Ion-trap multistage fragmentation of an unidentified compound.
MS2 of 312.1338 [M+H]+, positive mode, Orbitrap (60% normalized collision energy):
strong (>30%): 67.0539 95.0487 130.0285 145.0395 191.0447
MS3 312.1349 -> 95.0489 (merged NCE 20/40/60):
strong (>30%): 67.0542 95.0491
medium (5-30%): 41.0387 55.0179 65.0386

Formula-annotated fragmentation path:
C17H18N3O3+ -(C11H11N3O2)-> C6H7O+
formula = C17H17N3O3
smiles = CCn1nc(C(=O)NC(C)c2ccco2)c2ccccc2c1=O
